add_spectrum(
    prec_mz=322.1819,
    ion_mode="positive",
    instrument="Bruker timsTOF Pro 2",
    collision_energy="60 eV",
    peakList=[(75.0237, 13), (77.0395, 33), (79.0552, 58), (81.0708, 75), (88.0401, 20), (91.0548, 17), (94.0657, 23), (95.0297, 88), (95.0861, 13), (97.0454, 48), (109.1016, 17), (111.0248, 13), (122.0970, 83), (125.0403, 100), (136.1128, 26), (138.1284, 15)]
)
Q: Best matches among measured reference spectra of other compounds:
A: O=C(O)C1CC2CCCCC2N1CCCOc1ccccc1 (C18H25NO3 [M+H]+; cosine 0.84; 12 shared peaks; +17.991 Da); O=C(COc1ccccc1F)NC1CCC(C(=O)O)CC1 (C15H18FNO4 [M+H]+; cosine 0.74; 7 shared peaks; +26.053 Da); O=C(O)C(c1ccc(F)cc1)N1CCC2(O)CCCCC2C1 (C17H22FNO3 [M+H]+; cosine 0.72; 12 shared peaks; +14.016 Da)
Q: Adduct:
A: [M+H]+
Q: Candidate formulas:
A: C18H24FNO3 (+1.9 ppm), C15H29Cl2N3 (+2.4 ppm), C11H27N7S2 (-7.2 ppm), C15H28FNO3S (-8.6 ppm); 22 CHNOPSFCl formulas within 10 ppm
Q: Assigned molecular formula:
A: C18H24FNO3
Q: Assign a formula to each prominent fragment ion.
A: 125.0403 C7H6FO+, 97.0454 C6H6F+, 95.0297 C6H4F+, 94.0657 C6H8N+, 81.0708 C6H9+
Q: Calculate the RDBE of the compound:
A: 7
Q: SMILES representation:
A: O=C(O)C1CC2CCCCC2N1CCCOc1ccc(F)cc1
